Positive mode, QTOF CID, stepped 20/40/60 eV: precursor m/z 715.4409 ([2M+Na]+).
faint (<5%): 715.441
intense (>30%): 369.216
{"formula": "C20H30N2O3", "fragments": "369.216 C20H30N2NaO3+"}
